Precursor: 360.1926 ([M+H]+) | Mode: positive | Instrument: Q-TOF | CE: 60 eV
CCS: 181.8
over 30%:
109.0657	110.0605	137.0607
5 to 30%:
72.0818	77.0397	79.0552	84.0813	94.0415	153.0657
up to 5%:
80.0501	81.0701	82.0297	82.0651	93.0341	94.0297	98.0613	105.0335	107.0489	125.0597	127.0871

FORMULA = C19H25N3O4
DIAGNOSTIC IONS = 107.0489 = hydroxybenzyl, 77.0397 = phenyl
SMILES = COc1ccc2c(c1)OC(C)(C)CN(C(=O)NCCc1cc(C)no1)C2
